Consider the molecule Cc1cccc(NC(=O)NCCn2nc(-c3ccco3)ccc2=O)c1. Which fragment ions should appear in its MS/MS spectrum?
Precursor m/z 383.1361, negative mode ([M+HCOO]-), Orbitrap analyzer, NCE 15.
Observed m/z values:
44.9976,"100" 149.0713,"3" 161.0350,"6" 337.1307,"10"
